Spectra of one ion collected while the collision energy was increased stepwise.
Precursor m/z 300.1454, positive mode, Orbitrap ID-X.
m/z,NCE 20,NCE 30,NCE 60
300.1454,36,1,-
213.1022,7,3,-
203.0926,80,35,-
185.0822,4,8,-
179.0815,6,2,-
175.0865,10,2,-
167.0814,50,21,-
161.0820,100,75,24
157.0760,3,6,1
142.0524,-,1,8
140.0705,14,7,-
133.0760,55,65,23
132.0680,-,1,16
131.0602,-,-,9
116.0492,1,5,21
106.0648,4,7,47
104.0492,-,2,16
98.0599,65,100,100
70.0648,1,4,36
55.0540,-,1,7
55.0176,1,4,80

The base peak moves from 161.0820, C8H9N4+, at the lowest energy to 98.0599, C5H8NO+, at the highest.
- How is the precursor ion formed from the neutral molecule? [M+H]+
- Empirical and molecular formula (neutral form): C15H17N5O2
- Can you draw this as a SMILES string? O=C(CC1CCCC(=O)N1)Nc1cn(-c2ccccc2)nn1
